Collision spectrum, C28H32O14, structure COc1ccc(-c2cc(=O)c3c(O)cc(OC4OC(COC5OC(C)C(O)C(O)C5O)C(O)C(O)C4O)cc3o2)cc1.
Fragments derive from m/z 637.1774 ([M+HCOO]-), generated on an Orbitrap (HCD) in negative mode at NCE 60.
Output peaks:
(268.0372, 100) (C15H8O5-)
(283.0607, 100) (C16H11O5-)
